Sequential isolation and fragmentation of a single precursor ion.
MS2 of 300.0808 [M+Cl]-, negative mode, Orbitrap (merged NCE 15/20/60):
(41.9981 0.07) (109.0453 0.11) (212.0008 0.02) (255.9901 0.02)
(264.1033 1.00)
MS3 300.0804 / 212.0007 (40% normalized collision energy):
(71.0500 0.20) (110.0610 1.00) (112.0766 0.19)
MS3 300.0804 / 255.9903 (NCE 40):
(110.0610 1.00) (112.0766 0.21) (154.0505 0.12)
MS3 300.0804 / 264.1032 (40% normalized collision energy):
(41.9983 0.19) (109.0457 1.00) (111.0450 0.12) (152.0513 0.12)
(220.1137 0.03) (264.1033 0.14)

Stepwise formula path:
C14H16ClFNO3-, minus ClH gives C14H15FNO3-
Anyone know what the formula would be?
C14H16FNO3
Suggested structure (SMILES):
Cc1ccc(F)cc1C(=O)NC1CCC(C(=O)O)C1
